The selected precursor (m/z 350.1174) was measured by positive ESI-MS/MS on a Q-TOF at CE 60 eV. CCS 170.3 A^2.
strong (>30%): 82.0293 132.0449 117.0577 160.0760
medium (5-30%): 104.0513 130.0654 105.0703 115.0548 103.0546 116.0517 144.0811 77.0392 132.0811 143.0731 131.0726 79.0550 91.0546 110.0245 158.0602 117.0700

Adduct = [M+H]+
Formula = C16H19N3O4S
Precursor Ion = C16H20N3O4S+
Fragments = 160.0760 C10H10NO+, 144.0811 C10H10N+, 130.0654 C9H8N+, 115.0548 C9H7+, 105.0703 C8H9+, 103.0546 C8H7+, 82.0293 C4H4NO+, 77.0392 C6H5+
Groups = amide; sulfonamide; benzene ring
Smiles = Cc1cc(C(=O)N2CCCc3ccc(S(=O)(=O)N(C)C)cc32)on1
